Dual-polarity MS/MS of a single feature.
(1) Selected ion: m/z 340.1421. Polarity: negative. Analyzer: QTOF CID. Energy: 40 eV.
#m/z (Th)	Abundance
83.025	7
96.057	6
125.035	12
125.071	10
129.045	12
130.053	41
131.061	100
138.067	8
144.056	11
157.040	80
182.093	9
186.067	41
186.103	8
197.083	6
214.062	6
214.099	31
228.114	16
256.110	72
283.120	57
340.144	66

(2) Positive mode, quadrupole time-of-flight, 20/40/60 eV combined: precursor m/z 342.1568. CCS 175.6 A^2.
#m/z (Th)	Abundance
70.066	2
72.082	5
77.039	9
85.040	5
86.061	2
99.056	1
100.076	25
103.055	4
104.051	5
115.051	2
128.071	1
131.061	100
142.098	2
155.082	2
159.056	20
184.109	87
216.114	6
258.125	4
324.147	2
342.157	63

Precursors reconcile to 341.1494 from 340.1421 as [M-H]-, 341.1495 from 342.1568 as [M+H]+.
What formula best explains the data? C17H19N5O3
Interpreted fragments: from the [M-H]- precursor, 283.120 C15H15N4O2-; 256.110 C14H14N3O2-; 157.040 C9H5N2O-; 131.061 C8H7N2-; 130.053 C8H6N2-
Propose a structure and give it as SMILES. Cc1nnc(C2CN(C(=O)Cc3ccc4cn[nH]c4c3)CC(C)O2)o1
